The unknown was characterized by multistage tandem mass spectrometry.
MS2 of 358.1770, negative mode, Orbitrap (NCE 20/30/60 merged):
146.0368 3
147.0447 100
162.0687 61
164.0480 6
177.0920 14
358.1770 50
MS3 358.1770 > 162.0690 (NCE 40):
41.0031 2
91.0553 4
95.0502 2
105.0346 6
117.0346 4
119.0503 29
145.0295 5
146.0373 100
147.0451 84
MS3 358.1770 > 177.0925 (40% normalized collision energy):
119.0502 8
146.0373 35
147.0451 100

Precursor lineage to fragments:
C19H24N3O4- -(C9H14N3O2)-> C10H10O2-
C19H24N3O4- -(C8H11N3O2)-> C11H13O2-
Question: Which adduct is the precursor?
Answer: [M-H]-
Question: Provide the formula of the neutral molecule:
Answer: C19H25N3O4
Question: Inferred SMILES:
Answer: COc1cc2c(cc1OC)C(CC(=O)O)N(Cc1cn(C)nc1C)CC2
